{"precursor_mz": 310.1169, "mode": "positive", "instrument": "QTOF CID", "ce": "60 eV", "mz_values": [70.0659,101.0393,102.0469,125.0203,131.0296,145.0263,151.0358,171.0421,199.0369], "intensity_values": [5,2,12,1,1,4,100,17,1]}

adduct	[M+H]+
formula	C15H14F3N3O
smiles	NC1(c2noc(C=Cc3cccc(C(F)(F)F)c3)n2)CCC1
